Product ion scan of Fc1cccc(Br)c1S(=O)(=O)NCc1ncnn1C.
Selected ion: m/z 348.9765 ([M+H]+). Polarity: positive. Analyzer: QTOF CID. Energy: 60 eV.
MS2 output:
84.0557 336 C3H6N3+,
94.0214 538 C6H3F+,
96.0560 999 C4H6N3+,
111.0666 195 C4H7N4+,
160.9394 156,
172.9398 418 C6H3BrF+,
188.9357 78,
200.9468 101
CCS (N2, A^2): 162.8
